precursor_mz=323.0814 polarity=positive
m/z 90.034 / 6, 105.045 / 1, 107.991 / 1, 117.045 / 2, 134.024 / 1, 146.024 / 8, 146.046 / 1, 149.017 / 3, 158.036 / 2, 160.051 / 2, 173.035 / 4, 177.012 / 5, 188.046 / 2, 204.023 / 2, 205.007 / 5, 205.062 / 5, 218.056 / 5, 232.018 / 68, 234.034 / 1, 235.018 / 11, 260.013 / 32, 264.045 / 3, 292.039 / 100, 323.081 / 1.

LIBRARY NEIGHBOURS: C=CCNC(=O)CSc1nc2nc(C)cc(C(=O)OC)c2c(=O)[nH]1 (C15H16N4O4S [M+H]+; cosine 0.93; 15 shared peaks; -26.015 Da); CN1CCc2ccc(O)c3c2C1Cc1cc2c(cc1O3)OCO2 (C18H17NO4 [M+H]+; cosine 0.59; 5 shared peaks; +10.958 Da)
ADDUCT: [M+H]+
NEUTRAL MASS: 322.0736
FORMULA: C13H14N4O4S
FRAGMENTS: 292.039 C12H10N3O4S+; 260.013 C11H6N3O3S+; 235.018 C10H7N2O3S+; 232.018 C10H6N3O2S+; 218.056 C10H8N3O3+; 205.007 C9H5N2O2S+; 177.012 C8H5N2OS+; 173.035 C9H5N2O2+
NEUTRAL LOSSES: CH5N (methylamine) to 292.039
GROUPS: ester, amide, methoxy, thioether, pyridine, pyrimidine
SMILES: C(=O)(CSc1nc2nc(C)cc(C(=O)OC)c2c(=O)[nH]1)NC
INSTRUMENT: Bruker timsTOF Pro 2
COLLISION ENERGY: 20/40/60 eV combined
CCS: 172.7
